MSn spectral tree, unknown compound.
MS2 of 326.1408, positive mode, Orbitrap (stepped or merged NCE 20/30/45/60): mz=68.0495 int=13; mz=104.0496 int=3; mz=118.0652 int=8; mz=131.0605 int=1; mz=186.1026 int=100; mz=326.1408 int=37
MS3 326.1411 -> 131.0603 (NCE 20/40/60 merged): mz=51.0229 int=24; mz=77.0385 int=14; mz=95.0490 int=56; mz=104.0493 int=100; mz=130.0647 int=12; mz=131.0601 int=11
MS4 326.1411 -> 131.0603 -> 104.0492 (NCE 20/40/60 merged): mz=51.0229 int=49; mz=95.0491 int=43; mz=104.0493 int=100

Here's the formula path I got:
C17H17FN5O+ -(C9H10FN3O)-> C8H7N2+ -(CHN)-> C7H6N+
1. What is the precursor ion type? [M+H]+
2. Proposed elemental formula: C17H16FN5O
3. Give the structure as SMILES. c1(-c2nnc(CCNC(=O)c3ccc(F)cn3)n2C)ccccc1
